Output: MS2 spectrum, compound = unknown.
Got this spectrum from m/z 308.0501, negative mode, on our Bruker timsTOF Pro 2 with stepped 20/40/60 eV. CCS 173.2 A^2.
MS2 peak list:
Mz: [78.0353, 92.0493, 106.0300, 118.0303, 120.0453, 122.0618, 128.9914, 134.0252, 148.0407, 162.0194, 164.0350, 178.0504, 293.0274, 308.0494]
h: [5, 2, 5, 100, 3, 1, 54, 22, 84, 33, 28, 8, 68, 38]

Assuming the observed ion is [M-H]-, M is 308.0501 + 1.0073 = 309.0574 Da.
Elemental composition C15H13ClFNO3 (+1.9 ppm, RDBE 9), picked from 67 formulas within 10 ppm.
Which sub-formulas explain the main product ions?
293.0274 C14H9ClFNO3-, loss of a methyl radical (CH3)
178.0504 C9H8NO3-, loss of C6H4ClF
164.0350 C8H6NO3-, loss of C7H6ClF
162.0194 C8H4NO3-, loss of C7H8ClF
148.0407 C8H6NO2-, loss of C7H6ClFO
134.0252 C7H4NO2-, loss of C8H8ClFO
128.9914 C6H3ClF-, loss of C9H9NO3
118.0303 C7H4NO-, loss of C8H8ClFO2
106.0300 C6H4NO-, loss of C9H8ClFO2
Each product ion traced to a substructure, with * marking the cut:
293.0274 *Oc1ccc(NC(=O)c2cccc(Cl)c2F)cc1CO
178.0504 *C(=O)Nc1ccc(OC)c(CO)c1
164.0350 *Oc1ccc(NC(*)=O)cc1CO
162.0194 *Oc1ccc(NC(*)=O)cc1CO
Answer: 3-chloro-2-fluoro-N-[3-(hydroxymethyl)-4-methoxyphenyl]benzamide; C15H13ClFNO3; COc1ccc(NC(=O)c2cccc(Cl)c2F)cc1CO
